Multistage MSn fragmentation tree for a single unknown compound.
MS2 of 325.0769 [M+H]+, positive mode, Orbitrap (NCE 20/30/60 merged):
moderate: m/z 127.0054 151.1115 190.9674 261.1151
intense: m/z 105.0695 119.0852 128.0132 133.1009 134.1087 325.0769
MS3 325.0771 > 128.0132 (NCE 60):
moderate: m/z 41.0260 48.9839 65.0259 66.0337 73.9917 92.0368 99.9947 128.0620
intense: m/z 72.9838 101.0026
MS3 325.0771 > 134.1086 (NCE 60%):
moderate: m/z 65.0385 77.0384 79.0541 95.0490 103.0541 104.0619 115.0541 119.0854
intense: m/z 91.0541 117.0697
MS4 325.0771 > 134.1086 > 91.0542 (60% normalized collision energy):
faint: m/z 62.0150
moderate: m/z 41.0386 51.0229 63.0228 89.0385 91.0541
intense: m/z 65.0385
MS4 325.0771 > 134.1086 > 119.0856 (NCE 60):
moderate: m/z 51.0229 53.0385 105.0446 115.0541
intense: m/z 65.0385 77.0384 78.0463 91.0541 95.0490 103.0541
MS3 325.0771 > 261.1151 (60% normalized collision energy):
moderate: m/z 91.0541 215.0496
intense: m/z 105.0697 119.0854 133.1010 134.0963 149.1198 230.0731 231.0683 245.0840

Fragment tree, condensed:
C15H18ClN2O2S+ -(C5H4ClN2O2S)-> C10H14+ -(C3H7)-> C7H7+
C15H18ClN2O2S+ -(C5H4ClN2O2S)-> C10H14+ -(CH3)-> C9H11+
What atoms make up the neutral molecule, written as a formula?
C15H17ClN2O2S
Identify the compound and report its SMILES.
Cc1c(C)cc(C)c(C)c1S(=O)(=O)Nc1ccc(Cl)cn1
